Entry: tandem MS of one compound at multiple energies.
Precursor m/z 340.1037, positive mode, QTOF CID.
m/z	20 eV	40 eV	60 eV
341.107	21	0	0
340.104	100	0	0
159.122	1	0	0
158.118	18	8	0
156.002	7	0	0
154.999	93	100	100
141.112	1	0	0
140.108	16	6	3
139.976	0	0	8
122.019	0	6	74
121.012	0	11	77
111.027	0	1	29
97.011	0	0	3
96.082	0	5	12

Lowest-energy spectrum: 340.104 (C16H22NO3S2+) on top. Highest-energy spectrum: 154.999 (C7H7S2+) on top.
adduct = [M+H]+
fragments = 158.118 C8H16NO2+, 154.999 C7H7S2+, 140.108 C8H14NO+, 122.019 C7H6S+, 121.012 C7H5S+, 111.027 C6H7S+, 96.082 C6H10N+
formula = C16H21NO3S2
smiles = O=C(O)CCC1CCCN(C(=O)C2SCCc3sccc32)C1
